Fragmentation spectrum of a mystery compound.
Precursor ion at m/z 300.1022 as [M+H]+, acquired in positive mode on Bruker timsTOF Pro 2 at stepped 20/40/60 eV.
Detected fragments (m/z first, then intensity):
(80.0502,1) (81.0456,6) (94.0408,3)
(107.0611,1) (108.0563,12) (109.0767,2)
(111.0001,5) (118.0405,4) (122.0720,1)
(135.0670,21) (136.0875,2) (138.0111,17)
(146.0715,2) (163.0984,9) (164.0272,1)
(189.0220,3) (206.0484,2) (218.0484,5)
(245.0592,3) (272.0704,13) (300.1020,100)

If [M+H]+ is correct, the neutral compound is 300.1022 - 1.0073 = 299.0949 Da.
42 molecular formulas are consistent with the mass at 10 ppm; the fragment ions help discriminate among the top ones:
C11H15FN5O2P +0.6 ppm, 86%
C10H11F2N7O2 +2.3 ppm, 84%
C15H14ClN5 +3.8 ppm, 91%
C13H10FN7O +6.1 ppm, 71%
C12H18ClN5S -7.4 ppm, 69%
The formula C15H14ClN5 best accounts for the observed fragments, at +3.8 ppm and RDBE 11.
Assign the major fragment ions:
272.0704 C13H11ClN5+, loss of ethylene (C2H4)
111.0001 C6H4Cl+, loss of C9H11N5
108.0563 C5H6N3+, loss of C10H9ClN2
94.0408 C4H4N3+, loss of C11H11ClN2
81.0456 C4H5N2+, loss of C11H10ClN3
On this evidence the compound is 2-(3-chlorophenyl)-N-(1-ethyl-1H-pyrazol-4-yl)pyrimidin-4-amine (C15H14ClN5), SMILES CCn1cc(Nc2ccnc(-c3cccc(Cl)c3)n2)cn1.
